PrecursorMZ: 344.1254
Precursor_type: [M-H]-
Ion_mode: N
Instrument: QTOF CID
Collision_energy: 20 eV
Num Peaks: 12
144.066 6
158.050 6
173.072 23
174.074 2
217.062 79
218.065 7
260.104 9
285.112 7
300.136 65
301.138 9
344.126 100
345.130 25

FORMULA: C17H19N3O5
SMILES: COc1ccc(-c2n[nH]cc2C(=O)N2CCOC(CC(=O)O)C2)cc1
